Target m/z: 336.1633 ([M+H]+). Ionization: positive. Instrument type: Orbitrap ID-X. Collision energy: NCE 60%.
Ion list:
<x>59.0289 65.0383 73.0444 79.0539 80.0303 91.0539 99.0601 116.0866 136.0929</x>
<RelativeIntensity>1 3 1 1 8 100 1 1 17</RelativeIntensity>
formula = C16H19F2N5O
smiles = O=C(Nc1cn(Cc2ccccc2)nn1)N1CCCCC1C(F)F
name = N-(1-benzyl-1H-1,2,3-triazol-4-yl)-2-(difluoromethyl)piperidine-1-carboxamide
